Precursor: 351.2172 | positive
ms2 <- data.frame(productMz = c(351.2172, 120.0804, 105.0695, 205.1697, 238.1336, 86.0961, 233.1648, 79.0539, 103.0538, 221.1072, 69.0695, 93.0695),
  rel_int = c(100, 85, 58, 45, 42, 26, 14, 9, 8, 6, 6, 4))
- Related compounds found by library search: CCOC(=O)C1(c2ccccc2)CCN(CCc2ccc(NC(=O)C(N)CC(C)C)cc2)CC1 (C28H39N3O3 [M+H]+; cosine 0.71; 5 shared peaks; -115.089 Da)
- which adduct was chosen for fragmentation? [M+H]+
- Anyone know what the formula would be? C21H26N4O
- Exercise: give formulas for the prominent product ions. 205.1697 C13H21N2+; 120.0804 C8H10N+; 105.0695 C8H9+
- Precursor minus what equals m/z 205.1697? C8H6N2O
- Functional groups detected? amide; primary amine; benzene ring; imidazole
- Structure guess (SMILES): CC(C)(C)C(N)C(=O)NCc1cccc(Cn2cnc3ccccc32)c1
- Instrument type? Orbitrap ID-X
- Energy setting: stepped or merged NCE 20/30/60
